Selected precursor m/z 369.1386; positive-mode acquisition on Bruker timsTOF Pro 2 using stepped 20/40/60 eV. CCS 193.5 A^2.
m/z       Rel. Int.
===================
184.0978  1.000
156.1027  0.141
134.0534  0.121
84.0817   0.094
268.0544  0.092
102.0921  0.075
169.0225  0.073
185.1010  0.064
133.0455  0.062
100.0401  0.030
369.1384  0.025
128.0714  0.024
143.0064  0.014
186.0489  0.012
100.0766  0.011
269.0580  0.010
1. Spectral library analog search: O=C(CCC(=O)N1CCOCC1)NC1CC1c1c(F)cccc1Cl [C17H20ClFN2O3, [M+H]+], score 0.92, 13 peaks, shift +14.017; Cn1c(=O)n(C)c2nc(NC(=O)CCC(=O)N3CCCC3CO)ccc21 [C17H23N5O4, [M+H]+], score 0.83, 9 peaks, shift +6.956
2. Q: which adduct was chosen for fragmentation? [M+H]+
3. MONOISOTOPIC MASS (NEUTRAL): 368.1303
4. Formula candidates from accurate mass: C27H16N2 (-0.1 ppm), C14H23F2N2O5P (+0.2 ppm), C18H22ClFN2O3 (+2.8 ppm); 103 CHNOPSFCl formulas within 10 ppm
5. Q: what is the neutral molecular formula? C18H22ClFN2O3
6. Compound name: N-[(1R,2S)-2-(2-chloro-6-fluorophenyl)cyclopropyl]-4-(4-hydroxypiperidin-1-yl)-4-oxobutanamide
7. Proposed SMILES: O=C(CCC(=O)N1CCC(O)CC1)NC1CC1c1c(F)cccc1Cl
